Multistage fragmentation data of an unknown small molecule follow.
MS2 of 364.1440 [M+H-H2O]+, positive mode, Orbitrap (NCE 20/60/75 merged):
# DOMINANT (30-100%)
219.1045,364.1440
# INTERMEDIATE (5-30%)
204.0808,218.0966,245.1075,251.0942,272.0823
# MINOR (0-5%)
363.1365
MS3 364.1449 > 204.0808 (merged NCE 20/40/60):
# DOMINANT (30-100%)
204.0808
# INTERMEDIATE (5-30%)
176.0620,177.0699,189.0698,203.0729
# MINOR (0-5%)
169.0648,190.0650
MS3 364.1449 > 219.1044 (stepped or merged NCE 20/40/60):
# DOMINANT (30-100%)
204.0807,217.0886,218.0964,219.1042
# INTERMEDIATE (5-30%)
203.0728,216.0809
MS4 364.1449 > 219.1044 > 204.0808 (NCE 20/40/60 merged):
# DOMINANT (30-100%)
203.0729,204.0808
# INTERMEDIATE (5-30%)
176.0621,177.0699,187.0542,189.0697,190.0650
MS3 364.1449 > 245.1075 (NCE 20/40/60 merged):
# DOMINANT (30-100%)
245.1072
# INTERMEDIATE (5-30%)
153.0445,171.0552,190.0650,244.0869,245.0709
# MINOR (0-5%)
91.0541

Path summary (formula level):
C24H18N3O+ -(C9H8N2O)-> C15H10N+
C24H18N3O+ -(C8H5N2O)-> C16H13N+ -(CH3)-> C15H10N+
C24H18N3O+ -(C7H5NO)-> C17H13N2+
FORMULA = C24H19N3O2
SMILES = Cc1ccc(-c2cc(C(=O)Nc3ccccc3C(N)=O)c3ccccc3n2)cc1
